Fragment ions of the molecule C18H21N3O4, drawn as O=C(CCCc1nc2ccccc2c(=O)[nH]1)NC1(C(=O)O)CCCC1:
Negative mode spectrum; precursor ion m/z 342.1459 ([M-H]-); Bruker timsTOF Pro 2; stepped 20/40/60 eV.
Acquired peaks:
128.072 [0.72] | 159.057 [0.84] | 171.056 [0.15] | 185.072 [0.07] | 213.067 [1.00] | 298.155 [0.04] | 324.135 [0.08] | 342.145 [0.74]
Ion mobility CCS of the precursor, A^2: 180.5
